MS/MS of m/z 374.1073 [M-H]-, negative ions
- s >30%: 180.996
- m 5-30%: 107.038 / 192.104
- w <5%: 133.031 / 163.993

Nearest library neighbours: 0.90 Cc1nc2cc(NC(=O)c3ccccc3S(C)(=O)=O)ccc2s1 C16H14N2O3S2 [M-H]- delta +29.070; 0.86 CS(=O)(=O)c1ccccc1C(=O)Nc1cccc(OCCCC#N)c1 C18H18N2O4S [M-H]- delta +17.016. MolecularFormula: C19H21NO5S. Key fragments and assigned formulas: 192.104 C11H14NO2-; 180.996 C8H5O3S-; 107.038 C6H5NO-. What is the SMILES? CS(=O)(=O)c1ccccc1C(=O)Nc1cccc(OCC2CCCO2)c1. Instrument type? Bruker timsTOF Pro 2. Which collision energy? 40 eV. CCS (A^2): 191.7.
